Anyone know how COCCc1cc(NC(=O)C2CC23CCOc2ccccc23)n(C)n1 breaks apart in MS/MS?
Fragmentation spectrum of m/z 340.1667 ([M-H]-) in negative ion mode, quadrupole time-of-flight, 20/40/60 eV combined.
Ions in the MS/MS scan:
large [> 30 %]: 340.167 [C19H22N3O3-] / 159.082 [C11H11O-] / 154.098 [C7H12N3O-] | medium [5–30 %]: 139.075 / 185.061 [C12H9O2-] / 157.066 [C11H9O-] / 141.071 [C11H9-] | small [≤ 5 %]: 130.042 [C7H4N3-] / 152.083 [C7H10N3O-] / 94.041 [C4H4N3-] / 143.050 [C10H7O-]
Ion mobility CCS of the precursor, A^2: 191.8
